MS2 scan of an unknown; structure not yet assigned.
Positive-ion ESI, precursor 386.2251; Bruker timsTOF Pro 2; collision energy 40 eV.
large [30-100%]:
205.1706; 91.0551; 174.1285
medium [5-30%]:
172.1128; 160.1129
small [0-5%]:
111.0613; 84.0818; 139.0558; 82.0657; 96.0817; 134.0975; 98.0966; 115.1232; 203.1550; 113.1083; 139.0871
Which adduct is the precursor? [M+H]+
Exact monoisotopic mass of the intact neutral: 385.2166
Ion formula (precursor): C22H29FN3O2+
Fragment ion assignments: 139.0558 C8H8FO+; 111.0613 C7H8F+; 84.0818 C5H10N+; 82.0657 C5H8N+
Propose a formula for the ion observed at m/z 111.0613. C7H8F+
m/z 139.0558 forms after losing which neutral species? C14H21N3O
State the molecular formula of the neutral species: C22H28FN3O2
Hydrogen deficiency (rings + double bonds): 10
Substructure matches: alcohol; tertiary amine; urea; benzene ring; pyrrolidine; aryl fluoride
Structure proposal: CN(CC1CCN(Cc2ccccc2)C1)C(=O)NCc1ccc(CO)c(F)c1
